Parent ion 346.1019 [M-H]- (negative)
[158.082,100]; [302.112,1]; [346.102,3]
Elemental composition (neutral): C14H16F3N3O4. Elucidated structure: COCC1(C(=O)O)CCN(C(=O)Nc2ccc(C(F)(F)F)nc2)C1. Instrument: Orbitrap ID-X. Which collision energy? NCE 15.
